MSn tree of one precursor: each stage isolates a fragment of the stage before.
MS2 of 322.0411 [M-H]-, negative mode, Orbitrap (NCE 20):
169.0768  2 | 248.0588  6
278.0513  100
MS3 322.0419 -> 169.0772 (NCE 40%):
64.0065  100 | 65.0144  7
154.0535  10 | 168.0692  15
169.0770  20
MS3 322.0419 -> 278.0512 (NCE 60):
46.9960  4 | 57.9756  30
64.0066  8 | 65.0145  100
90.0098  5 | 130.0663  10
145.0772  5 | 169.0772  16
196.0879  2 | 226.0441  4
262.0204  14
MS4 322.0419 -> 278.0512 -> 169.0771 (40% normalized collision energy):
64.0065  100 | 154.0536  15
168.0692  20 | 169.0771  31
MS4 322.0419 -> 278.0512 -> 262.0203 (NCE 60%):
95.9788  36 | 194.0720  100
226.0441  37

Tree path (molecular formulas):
C14H13ClN3O2S- -(CO2)-> C13H13ClN3S- -(CH4)-> C12H9ClN3S-
Anyone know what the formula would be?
C14H14ClN3O2S
Structure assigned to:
Pirinixic acid
Structure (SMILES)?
Cc1cccc(Nc2cc(Cl)nc(SCC(=O)O)n2)c1C
